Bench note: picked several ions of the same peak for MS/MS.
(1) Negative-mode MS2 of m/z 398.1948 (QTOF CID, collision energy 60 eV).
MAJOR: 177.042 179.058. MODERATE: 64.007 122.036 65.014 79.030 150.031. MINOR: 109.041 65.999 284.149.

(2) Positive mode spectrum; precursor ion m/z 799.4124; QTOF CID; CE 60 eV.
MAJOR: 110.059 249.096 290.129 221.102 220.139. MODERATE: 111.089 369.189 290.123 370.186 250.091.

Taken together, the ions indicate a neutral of 399.2021 from 398.1948 as [M-H]-, 399.2026 from 799.4124 as [2M+H]+.
Formula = C19H25N7O3
Fragments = from the [M-H]- precursor, 179.058 C7H7N4O2-, 177.042 C7H5N4O2-, 150.031 C6H4N3O2-, 122.036 C5H4N3O-, 109.041 C5H5N2O-
Smiles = Cc1nn(C)c(C)c1C1C(CNc2c(C#N)c(=O)n(C)c(=O)n2C)CC(=O)N1C
